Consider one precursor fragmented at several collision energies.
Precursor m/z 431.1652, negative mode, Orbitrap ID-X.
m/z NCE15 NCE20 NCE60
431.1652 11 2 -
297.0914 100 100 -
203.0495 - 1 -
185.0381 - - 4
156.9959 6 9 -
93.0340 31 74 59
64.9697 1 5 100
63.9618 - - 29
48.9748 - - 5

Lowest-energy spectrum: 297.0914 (C13H17N2O4S-) on top. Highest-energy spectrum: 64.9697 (HO2S-) on top.
Adduct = [M-H]-
Fragments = 297.0914 C13H17N2O4S-, 93.0340 C6H5O-, 64.9697 HO2S-, 63.9618 O2S-
Formula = C22H28N2O5S
Smiles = COc1ccc(CCS(=O)(=O)NCC2CCN(C(=O)Oc3ccccc3)CC2)cc1
